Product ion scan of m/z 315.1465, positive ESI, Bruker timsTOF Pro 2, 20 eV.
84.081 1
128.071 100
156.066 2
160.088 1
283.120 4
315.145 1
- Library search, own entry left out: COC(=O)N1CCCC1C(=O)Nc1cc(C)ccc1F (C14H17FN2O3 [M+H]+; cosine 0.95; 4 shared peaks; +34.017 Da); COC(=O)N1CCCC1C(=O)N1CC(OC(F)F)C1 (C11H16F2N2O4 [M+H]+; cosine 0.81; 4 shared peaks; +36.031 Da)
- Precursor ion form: [M+H]+
- Chemical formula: C16H18N4O3
- What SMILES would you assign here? COC(=O)N1CCCC1C(=O)Nc1ccc(-c2cc[nH]n2)cc1
